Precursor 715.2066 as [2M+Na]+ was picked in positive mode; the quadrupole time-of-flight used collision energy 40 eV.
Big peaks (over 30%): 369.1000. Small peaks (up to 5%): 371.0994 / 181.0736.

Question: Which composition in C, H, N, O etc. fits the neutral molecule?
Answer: C16H18N4O3S
Question: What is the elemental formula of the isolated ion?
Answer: C32H36N8NaO6S2+
Question: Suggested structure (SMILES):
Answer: Cc1ccccc1-n1ccnc1S(=O)(=O)Cc1noc(C(C)C)n1
